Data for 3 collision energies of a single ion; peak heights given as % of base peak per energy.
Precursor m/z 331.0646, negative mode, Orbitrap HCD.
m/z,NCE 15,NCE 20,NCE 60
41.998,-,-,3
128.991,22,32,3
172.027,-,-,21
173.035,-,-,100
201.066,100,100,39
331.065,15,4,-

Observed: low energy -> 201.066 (C11H9N2O2-) base peak; high energy -> 173.035 (C9H5N2O2-) base peak.
{"adduct": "[M-H]-", "fragments": "201.066 C11H9N2O2-, 173.035 C9H5N2O2-, 172.027 C9H4N2O2-, 128.991 C6H3ClF-", "formula": "C17H14ClFN2O2", "smiles": "CCN1C(=O)Cc2cc(NC(=O)c3c(F)cccc3Cl)ccc21"}
